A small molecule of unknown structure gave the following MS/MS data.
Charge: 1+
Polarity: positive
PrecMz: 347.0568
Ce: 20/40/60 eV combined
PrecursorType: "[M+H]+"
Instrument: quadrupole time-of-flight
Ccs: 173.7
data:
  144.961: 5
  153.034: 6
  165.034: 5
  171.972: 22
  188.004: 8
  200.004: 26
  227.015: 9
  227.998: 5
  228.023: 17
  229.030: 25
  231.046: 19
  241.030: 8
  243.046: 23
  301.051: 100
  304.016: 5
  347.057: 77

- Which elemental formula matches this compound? C14H16Cl2N2O4
- Proposed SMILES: O=C(O)COCC(=O)N1CCN(c2ccc(Cl)c(Cl)c2)CC1
